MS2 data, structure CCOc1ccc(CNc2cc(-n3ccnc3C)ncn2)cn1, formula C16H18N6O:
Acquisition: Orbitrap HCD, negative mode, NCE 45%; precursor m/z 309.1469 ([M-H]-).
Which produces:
major at m/z 279.0989, 174.0776, 281.1146, 81.0452, 309.1461, 159.0668.
moderate at m/z 158.0464, 94.0292, 121.0400, 172.0624, 65.0139, 92.0248, 251.1042, 172.0500.
minor at m/z 199.0619, 145.0399, 280.1075, 76.0187, 198.0538, 173.0699.
